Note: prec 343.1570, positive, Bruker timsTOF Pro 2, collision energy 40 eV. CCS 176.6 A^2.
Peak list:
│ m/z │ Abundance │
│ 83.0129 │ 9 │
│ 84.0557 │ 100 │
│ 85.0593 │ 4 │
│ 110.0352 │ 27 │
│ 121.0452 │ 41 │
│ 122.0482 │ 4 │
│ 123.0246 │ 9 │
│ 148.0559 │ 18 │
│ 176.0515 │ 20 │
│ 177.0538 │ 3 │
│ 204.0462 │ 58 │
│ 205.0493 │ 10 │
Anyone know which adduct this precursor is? [M+H]+
Formula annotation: C18H19FN4O2
Inferred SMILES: CCC(C)n1nccc1NC(=O)Cc1coc(-c2ccc(F)cc2)n1
